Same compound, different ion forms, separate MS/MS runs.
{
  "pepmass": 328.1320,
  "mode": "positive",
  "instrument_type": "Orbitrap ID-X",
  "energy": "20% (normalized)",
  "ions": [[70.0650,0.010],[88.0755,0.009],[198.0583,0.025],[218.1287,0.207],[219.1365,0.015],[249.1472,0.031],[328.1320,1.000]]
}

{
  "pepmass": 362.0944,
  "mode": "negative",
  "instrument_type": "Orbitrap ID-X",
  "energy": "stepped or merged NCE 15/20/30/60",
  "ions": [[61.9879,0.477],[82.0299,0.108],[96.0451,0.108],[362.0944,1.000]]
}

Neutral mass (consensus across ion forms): 327.1247 from 328.1320 as [M+H]+, 327.1250 from 362.0944 as [M+Cl]-
FORMULA	C14H21N3O4S
FRAGMENTS	from the [M+H]+ precursor, 249.1472 C13H19N3O2+, 218.1287 C12H16N3O+
SMILES	CN(c1cccc(CNC(=O)NC2(C)COC2)c1)S(C)(=O)=O
NAME	1-{[3-(N-methylmethanesulfonamido)phenyl]methyl}-3-(3-methyloxetan-3-yl)urea
